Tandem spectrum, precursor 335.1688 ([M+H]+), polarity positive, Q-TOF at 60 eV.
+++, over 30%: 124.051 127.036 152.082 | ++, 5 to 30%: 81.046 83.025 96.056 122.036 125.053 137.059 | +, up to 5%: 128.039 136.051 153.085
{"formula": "C17H20F2N4O", "groups": "urea; benzene ring; pyrrolidine; pyrazole; aryl fluoride", "smiles": "CCc1cc(NC(=O)N2CCC(c3c(F)cccc3F)C2)n(C)n1"}
